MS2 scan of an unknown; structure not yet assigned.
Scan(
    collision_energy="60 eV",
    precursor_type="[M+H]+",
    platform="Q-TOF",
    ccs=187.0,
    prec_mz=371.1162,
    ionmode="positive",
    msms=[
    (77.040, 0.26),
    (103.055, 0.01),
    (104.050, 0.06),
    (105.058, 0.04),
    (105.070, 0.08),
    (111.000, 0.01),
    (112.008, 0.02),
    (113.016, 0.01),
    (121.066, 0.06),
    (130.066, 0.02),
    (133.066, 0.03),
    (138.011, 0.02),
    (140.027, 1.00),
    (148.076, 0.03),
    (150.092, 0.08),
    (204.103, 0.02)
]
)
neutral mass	370.1084
precursor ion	C20H20ClN2O3+
fragments	150.092 C9H12NO+, 140.027 C7H7ClN+, 121.066 C8H9O+, 105.070 C8H9+, 77.040 C6H5+
diagnostic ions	77.040 = phenyl
formula	C20H19ClN2O3
rdbe	12
groups	amide; lactam; phenol; benzene ring; aryl chloride
smiles	c1ccc(O)c2c1CN(C(=O)C1CC(=O)N(c3ccccc3Cl)C1)CC2
